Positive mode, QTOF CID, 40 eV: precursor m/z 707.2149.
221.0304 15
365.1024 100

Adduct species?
[2M+Na]+
Empirical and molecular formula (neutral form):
C20H14N4O2
